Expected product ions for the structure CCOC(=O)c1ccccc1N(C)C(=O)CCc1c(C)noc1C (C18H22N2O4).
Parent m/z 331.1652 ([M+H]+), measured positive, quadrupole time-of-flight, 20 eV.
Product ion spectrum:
strong (>30%): 180.103 [C10H14NO2+] 134.061 [C8H8NO+] 285.124 [C16H17N2O3+]
medium (5-30%): 110.060 [C6H8NO+] 331.165 [C18H23N2O4+]
